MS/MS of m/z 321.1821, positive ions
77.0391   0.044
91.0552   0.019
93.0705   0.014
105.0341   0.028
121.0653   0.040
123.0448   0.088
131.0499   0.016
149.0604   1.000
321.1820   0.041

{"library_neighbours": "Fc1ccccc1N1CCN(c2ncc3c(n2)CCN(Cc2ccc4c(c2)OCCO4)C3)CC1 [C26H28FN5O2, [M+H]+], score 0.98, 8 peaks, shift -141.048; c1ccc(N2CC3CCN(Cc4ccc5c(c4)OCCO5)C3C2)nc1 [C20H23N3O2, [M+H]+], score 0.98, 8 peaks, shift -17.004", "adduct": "[M+H]+", "candidate_formulas": "C17H24N2O4 (+3.8 ppm), C17H24F4O (-4.7 ppm), C12H22F2N6O2 (-7.5 ppm); 29 CHNOPSFCl formulas within 10 ppm", "formula": "C17H24N2O4", "smiles": "CNC(=O)C1(COC)CCCN1Cc1ccc2c(c1)OCCO2", "instrument": "Bruker timsTOF Pro 2", "collision_energy": "stepped 20/40/60 eV"}
